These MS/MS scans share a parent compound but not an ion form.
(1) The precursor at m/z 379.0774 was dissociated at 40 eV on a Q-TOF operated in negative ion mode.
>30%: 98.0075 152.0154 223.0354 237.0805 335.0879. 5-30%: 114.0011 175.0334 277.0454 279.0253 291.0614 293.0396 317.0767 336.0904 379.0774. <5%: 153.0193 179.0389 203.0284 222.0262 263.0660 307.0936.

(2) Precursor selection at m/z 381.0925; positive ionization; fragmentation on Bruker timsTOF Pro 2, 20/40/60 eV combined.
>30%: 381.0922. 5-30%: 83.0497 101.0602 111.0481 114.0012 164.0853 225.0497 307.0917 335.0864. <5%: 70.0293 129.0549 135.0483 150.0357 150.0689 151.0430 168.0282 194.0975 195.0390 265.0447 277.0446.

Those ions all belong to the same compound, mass 380.0847 from 379.0774 as [M-H]-, 380.0852 from 381.0925 as [M+H]+.
Q: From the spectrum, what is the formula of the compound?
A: C17H17FN2O5S
Q: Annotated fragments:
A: from the [M-H]- precursor, 335.0879 C16H16FN2O3S-; 279.0253 C12H8FN2O3S-; 277.0454 C13H10FN2O2S-; 152.0154 C7H3FNO2-; 98.0075 C4H4NS-
Q: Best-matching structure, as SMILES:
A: c1(Oc2nc(C)cs2)ccc(NC(=O)C2CC(C)C(C(=O)O)O2)cc1F
